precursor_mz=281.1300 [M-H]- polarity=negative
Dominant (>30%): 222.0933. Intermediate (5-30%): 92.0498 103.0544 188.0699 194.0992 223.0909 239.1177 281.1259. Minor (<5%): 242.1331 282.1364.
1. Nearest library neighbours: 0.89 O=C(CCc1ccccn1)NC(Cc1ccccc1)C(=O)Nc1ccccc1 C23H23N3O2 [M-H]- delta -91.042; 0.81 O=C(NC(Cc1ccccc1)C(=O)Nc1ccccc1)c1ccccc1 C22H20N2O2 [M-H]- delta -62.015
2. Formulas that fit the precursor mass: C9H20ClFN6O (+0.6 ppm), C17H18N2O2 (+1.6 ppm), C11H20F2N2O4 (-6.5 ppm), C11H23ClN2O4 (+9.4 ppm); 23 CHNOPSFCl formulas within 10 ppm
3. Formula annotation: C17H18N2O2
4. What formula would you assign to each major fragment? 239.1177 C15H15N2O-, 222.0933 C15H12NO-, 188.0699 C11H10NO2-, 103.0544 C8H7-, 92.0498 C6H6N-
5. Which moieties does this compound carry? amide; benzene ring
6. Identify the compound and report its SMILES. O=C(C)NC(Cc1ccccc1)C(=O)Nc1ccccc1
7. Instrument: Bruker timsTOF Pro 2
8. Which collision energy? 20/40/60 eV combined
9. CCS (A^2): 190.0
